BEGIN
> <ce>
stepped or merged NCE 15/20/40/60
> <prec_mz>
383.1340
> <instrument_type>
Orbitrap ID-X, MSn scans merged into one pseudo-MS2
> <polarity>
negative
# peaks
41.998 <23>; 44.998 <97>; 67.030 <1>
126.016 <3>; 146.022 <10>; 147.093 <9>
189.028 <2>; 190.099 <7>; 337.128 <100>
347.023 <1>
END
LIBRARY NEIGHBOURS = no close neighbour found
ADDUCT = [M+HCOO]-
NEUTRAL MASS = 338.1354
CANDIDATE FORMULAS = C16H17F3N4O (+1.0 ppm), C11H15FN10O2 (-1.6 ppm), C17H22O7 (-2.2 ppm), C12H24FN4O2PS (+4.8 ppm); 29 CHNOPSFCl formulas within 5 ppm
FORMULA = C16H17F3N4O
PRECURSOR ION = C17H18F3N4O3-
DIAGNOSTIC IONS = 41.998 = cyanate
GROUPS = amide; pyridine; piperidine; imidazole; trifluoromethyl
SMILES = n1cccc(C(F)(F)F)c1C(=O)N1CCC(Cc2ncc[nH]2)CC1
